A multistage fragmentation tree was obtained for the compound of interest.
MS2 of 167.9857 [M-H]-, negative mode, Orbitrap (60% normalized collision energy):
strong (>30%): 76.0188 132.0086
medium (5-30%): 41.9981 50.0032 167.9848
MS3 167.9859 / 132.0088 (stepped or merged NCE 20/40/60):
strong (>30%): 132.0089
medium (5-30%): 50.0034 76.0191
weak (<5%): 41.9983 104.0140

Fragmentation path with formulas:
C7H3ClNO2-, minus ClH gives C7H2NO2-
- Best-fit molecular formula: C7H4ClNO2
- What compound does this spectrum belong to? chlorzoxazone
- Please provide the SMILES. O=c1[nH]c2cc(Cl)ccc2o1
